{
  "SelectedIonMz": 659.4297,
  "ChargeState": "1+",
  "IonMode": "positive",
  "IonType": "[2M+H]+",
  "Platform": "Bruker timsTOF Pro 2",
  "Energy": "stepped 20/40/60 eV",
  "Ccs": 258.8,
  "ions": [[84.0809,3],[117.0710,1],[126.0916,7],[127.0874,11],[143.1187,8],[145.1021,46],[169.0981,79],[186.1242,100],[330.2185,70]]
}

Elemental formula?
C19H27N3O2
Q: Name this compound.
3-(1-acetylpiperidin-4-yl)-1-{6,7,8,9-tetrahydro-5H-benzo[7]annulen-5-yl}urea
What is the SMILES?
N(C(=O)NC1CCN(C(C)=O)CC1)C1CCCCc2ccccc21
